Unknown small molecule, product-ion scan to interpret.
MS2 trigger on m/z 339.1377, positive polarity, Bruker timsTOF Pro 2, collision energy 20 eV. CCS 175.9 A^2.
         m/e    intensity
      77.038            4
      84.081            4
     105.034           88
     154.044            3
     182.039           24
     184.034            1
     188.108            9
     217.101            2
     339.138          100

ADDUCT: [M+H]+
NEUTRAL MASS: 338.1300
PRECURSOR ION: C16H23N2O4S+
FRAGMENTS: 188.108 C12H14NO+, 105.034 C7H5O+, 84.081 C5H10N+, 77.038 C6H5+
DIAGNOSTIC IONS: 105.034 = benzoyl, 84.081 = tetrahydropyridinium (piperidine type), 77.038 = phenyl
FORMULA: C16H22N2O4S
RDBE: 7
GROUPS: amide, benzene ring, piperidine
SMILES: CCS(=O)(=O)CC(=O)NC1CCN(C(=O)c2ccccc2)CC1
